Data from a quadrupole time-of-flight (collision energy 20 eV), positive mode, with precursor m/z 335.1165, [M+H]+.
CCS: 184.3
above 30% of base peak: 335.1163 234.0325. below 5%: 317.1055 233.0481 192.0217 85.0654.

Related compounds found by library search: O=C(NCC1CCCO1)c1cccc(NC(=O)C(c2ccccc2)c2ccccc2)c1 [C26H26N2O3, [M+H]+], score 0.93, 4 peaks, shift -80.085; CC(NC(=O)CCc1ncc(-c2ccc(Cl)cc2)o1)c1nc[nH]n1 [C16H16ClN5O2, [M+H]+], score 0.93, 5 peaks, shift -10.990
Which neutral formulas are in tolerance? C14H20ClFN2O4 (-1.0 ppm), C14H22O7S (+1.8 ppm), C17H19ClN2O3 (+2.4 ppm), C11H14N10OS (+5.8 ppm); 81 CHNOPSFCl formulas within 10 ppm
Best-fit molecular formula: C17H19ClN2O3
Which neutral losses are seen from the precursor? H2O (water) to 317.1055
Which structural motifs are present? amide, benzene ring, aryl chloride
Write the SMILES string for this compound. O=C(CCc1ncc(-c2ccccc2Cl)o1)NCC1CCCO1
